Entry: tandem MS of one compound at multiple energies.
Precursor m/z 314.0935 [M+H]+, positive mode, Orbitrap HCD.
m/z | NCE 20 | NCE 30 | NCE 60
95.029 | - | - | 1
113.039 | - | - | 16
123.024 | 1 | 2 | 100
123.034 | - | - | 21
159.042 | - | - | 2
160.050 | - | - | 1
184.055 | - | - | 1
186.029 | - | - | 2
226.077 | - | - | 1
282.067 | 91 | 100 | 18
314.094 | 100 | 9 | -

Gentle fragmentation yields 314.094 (C16H13FN3O3+) as the main ion, while stronger fragmentation makes 123.024 (C7H4FO+) the main ion.
Question: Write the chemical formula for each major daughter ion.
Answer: 282.067 C15H9FN3O2+; 123.024 C7H4FO+
Question: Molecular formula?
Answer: C16H12FN3O3
Question: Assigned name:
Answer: Flubendazole
Question: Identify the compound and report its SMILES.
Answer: O=C(Nc1nc2ccc(C(=O)c3ccc(F)cc3)cc2[nH]1)OC
